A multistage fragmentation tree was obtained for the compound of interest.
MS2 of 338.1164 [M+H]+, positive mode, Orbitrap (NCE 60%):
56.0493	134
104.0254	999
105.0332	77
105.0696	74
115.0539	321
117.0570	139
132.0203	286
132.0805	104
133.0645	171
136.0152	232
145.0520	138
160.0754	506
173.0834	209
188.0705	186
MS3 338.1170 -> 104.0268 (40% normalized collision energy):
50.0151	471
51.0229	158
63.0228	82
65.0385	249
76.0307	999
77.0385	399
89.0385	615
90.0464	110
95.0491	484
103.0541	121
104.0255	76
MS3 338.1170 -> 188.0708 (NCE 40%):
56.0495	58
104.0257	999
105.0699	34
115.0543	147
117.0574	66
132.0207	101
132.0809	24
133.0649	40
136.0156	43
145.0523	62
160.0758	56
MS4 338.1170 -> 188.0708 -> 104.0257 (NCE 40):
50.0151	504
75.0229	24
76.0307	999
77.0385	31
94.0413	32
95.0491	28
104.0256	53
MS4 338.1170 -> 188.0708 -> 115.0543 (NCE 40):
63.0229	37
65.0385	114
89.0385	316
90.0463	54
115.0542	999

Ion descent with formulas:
C15H20N3O4S+ -(C4H10N2O2S)-> C11H10NO2+ -(C4H6NO)-> C7H4O+
formula: C15H19N3O4S
smiles: NS(=O)(=O)C1CCN(C(=O)c2ccc(C(=O)NC3CC3)cc2)C1
